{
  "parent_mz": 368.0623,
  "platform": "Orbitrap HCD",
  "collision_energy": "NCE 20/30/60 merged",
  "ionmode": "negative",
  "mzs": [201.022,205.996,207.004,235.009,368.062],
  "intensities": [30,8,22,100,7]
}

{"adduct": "[M-H]-", "neutral_mass": "369.0703", "formula": "C19H16ClN3OS", "fragments": "235.009 C11H8ClN2S-", "rdbe": "13", "groups": "amide; thioether; benzene ring; aryl chloride", "smiles": "O=C(CSc1ccc(-c2ccc(Cl)cc2)nn1)NCc1ccccc1"}
